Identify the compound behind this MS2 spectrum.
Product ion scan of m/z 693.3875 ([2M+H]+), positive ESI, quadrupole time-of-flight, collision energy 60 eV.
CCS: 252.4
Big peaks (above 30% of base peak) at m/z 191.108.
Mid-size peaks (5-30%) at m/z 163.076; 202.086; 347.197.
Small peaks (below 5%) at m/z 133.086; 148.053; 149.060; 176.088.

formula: C19H26N2O4
smiles: COc1ccc(C2(C(=O)NC3CCC(=O)NC3C)CCC2)cc1OC
